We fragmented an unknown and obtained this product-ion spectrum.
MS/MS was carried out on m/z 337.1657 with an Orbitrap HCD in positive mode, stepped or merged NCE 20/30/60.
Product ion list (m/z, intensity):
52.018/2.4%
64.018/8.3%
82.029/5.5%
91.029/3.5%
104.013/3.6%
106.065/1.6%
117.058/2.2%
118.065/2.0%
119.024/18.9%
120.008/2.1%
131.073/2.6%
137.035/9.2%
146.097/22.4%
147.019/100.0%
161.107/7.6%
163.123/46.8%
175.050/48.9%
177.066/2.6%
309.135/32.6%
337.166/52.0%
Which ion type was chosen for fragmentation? [M+H]+. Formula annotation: C19H20N4O2. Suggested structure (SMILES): CCc1noc2ncc(C(=O)N3CCC(c4ccccn4)CC3)cc12.
